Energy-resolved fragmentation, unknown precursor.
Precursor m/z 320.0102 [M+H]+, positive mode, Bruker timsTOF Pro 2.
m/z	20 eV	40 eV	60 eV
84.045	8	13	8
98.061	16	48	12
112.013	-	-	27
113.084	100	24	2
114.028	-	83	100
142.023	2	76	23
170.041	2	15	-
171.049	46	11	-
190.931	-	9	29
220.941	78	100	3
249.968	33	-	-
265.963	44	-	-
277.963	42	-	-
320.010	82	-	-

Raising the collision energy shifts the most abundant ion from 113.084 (C6H11NO+) to 114.028 (C6H4F2+).
fragments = 277.963 C9H7BrF2NO2+; 265.963 C8H7BrF2NO2+; 249.968 C8H7BrF2NO+; 220.941 C7H4BrF2O+; 190.931 C6H2BrF2+; 171.049 C8H7F2NO+; 170.041 C8H6F2NO+; 142.023 C7H4F2O+
formula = C12H12BrF2NO2
smiles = O=C(COc1c(F)cc(F)cc1Br)NCC1CC1
name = 2-(2-bromo-4,6-difluorophenoxy)-N-(cyclopropylmethyl)acetamide
